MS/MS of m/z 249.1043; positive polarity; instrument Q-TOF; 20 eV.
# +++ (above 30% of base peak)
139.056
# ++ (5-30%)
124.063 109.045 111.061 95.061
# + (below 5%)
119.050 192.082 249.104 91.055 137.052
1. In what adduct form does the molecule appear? [M+H]+
2. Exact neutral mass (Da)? 248.0961
3. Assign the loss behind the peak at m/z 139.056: C5H6N2O
4. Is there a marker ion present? 109.045 = fluorobenzyl
5. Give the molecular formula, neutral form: C13H13FN2O2
6. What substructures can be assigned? benzene ring, aryl fluoride
7. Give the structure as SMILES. Cc1ccc(OCc2nc(C3CC3)no2)cc1F
